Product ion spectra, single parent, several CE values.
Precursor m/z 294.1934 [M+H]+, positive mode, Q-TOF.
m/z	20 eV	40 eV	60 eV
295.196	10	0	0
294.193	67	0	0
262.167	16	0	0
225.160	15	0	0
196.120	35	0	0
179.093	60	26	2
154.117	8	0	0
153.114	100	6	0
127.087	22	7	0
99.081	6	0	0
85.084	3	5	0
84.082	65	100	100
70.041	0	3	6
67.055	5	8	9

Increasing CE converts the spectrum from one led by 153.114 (C7H13N4+) to one led by 84.082 (C5H10N+).
For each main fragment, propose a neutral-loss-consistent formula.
262.167 C13H20N5O+; 225.160 C12H21N2O2+; 196.120 C8H14N5O+; 179.093 C8H11N4O+; 153.114 C7H13N4+; 127.087 C6H11N2O+; 84.082 C5H10N+
Top-ranked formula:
C14H23N5O2
Output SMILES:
COCC(NC(=O)N1CCCC(n2cncn2)C1)C1CC1
